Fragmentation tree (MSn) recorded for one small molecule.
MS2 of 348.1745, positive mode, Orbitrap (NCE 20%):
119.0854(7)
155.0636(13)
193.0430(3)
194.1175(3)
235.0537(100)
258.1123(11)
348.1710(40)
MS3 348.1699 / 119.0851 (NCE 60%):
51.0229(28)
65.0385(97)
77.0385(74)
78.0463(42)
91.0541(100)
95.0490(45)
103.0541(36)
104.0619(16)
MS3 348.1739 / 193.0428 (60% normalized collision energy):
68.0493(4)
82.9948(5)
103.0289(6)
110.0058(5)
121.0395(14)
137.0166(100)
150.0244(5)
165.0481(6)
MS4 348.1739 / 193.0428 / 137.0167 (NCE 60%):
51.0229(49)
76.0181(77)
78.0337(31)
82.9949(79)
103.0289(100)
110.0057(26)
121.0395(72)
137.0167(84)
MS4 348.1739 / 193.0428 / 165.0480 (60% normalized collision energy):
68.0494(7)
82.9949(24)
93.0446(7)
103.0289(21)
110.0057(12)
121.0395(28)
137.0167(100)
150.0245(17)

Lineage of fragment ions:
C18H26N3O2S+, minus C9H17NO gives C9H9N2OS+, minus C3H4O gives C6H5N2S+
C18H26N3O2S+, minus C9H17NO gives C9H9N2OS+, minus CO gives C8H9N2S+
Precursor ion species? [M+H]+. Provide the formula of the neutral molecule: C18H25N3O2S. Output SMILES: CCN1C(=O)C(CC(=O)NC2CCCCCC2)Sc2ncccc21. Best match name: N-CYCLOHEPTYL-2-{1-ETHYL-2-OXO-1H,2H,3H-PYRIDO[2,3-B][1,4]THIAZIN-3-YL}ACETAMIDE.
